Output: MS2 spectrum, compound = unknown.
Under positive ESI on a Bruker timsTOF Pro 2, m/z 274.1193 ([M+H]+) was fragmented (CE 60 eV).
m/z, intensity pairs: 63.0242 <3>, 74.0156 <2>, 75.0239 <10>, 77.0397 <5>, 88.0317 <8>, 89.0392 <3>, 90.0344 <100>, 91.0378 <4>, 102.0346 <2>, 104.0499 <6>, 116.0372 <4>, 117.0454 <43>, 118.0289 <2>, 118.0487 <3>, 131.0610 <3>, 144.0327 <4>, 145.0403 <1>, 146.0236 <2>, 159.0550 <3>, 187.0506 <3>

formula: C14H15N3O3
smiles: Cc1nc(-c2cccc(C(=O)N3CCOCC3)c2)no1
